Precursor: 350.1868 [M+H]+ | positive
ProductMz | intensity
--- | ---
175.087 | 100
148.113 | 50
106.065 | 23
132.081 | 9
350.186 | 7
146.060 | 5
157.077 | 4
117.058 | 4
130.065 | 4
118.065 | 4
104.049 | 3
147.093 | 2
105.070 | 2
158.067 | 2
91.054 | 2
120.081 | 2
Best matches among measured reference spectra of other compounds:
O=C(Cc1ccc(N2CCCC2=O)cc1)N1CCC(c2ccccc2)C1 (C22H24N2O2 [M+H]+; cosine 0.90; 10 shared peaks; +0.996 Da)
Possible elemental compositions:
C21H23N3O2 (+1.4 ppm), C11H21F2N9O2 (+2.6 ppm), C13H27F4N3OS (-4.5 ppm), C14H20FN9O (+5.8 ppm), C10H25F2N5O6 (+6.4 ppm); 39 CHNOPSFCl formulas within 10 ppm
Composition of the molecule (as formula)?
C21H23N3O2
Annotate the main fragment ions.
175.087 C10H11N2O+, 157.077 C10H9N2+, 148.113 C10H14N+, 146.060 C9H8NO+, 132.081 C9H10N+, 130.065 C9H8N+, 117.058 C8H7N+, 106.065 C7H8N+
Structure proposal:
CC1CCc2ccccc2N1C(=O)CNc1ccc2c(c1)C(=O)NCC2
MS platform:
Bruker timsTOF Pro 2
Energy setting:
stepped 20/40/60 eV
Collision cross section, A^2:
182.6
